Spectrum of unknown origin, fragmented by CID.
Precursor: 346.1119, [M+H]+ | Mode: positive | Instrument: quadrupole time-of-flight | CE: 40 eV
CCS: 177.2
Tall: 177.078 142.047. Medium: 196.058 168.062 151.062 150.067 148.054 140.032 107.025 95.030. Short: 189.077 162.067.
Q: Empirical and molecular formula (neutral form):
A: C16H13F2N5O2
Q: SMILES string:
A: Cc1noc2ncnc(NC3CCN(c4c(F)cccc4F)C3=O)c12
Q: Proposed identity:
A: 1-(2,6-difluorophenyl)-3-({3-methyl-[1,2]oxazolo[5,4-d]pyrimidin-4-yl}amino)pyrrolidin-2-one
